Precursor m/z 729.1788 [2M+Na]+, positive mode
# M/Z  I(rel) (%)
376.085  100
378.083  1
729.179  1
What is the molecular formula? C17H15N5O2S. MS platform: Bruker timsTOF Pro 2. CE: 20 eV. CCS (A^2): 244.6.
